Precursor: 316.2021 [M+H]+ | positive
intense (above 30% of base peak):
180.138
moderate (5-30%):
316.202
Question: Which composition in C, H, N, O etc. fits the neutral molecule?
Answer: C18H25N3O2
Question: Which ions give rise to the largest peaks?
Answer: 180.138 C11H18NO+
Question: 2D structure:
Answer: NC(C(=O)N1C(C#N)CC2CC21)C12CC3CC(CC(O)(C3)C1)C2
Question: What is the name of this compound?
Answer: Saxagliptin
Question: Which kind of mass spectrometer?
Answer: Orbitrap ID-X
Question: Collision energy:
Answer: 30% (normalized)
